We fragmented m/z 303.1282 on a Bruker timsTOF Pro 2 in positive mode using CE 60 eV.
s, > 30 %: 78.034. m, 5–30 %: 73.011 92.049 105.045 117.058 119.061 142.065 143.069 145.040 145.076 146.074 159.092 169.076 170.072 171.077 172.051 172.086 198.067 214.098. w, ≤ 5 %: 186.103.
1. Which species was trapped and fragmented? [M+H]+
2. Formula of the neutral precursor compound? C15H18N4OS
3. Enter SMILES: c1(C(C)C)c(C(=O)NC2CSC2)cnn1-c1ccccn1
4. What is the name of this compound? 5-(propan-2-yl)-1-(pyridin-2-yl)-N-(thietan-3-yl)-1H-pyrazole-4-carboxamide
